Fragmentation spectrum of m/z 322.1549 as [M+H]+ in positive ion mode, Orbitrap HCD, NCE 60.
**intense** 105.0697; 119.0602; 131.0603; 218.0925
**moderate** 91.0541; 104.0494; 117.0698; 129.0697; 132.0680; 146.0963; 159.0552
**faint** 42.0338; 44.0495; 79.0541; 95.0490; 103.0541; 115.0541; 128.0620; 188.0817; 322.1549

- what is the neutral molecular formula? C19H19N3O2
- Best-matching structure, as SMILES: C(=O)(Cn1cnc2ccccc21)NCC1Cc2ccccc2CO1
